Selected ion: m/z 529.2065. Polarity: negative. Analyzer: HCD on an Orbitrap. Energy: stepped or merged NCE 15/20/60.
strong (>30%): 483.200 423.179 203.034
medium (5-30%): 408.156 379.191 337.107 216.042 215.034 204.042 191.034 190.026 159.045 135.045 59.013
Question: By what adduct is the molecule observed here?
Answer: [M+HCOO]-
Question: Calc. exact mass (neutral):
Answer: 484.2097
Question: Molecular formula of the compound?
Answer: C27H32O8
Question: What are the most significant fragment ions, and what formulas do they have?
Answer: 483.200 C27H31O8-; 423.179 C25H27O6-; 203.034 C11H7O4-
Question: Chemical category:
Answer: Terpene lactones
Question: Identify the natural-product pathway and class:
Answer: Terpenoids; Triterpenoids
Question: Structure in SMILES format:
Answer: CC(=O)OC1c2c3c(cc(O)c2C(=O)OC1C)OC1(C)C(O)CC2C(C)(C)C(=O)C=CC2(C)C1C3
Question: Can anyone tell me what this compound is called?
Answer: Chrodrimanin B
Question: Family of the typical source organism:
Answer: Trichocomaceae
